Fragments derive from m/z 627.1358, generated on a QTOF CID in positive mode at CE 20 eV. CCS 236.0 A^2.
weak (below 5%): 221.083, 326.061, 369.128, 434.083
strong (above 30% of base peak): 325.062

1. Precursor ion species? [2M+Na]+
2. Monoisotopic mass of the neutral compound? 302.0725
3. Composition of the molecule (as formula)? C15H14N2O3S
4. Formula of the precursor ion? C30H28N4NaO6S2+
